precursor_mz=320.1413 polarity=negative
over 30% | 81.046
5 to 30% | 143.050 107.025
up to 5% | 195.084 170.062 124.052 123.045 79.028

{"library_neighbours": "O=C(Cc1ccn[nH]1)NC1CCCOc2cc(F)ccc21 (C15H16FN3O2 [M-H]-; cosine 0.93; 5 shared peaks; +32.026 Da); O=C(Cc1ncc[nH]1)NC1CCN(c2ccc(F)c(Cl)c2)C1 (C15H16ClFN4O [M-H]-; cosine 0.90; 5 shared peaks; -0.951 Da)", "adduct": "[M-H]-", "candidate_formulas": "C8H22ClF2N7O2 (-1.8 ppm), C19H19N3O2 (+2.6 ppm), C11H24ClN7S (-5.2 ppm), C12H16FN9O (+7.4 ppm); 34 CHNOPSFCl formulas within 10 ppm", "formula": "C19H19N3O2", "groups": "amide; benzene ring; pyrazole", "smiles": "O=C(Cc1ccn[nH]1)NC1CCCOc2c1ccc1ccccc21", "instrument": "Bruker timsTOF Pro 2", "collision_energy": "40 eV", "ccs": "179.8"}
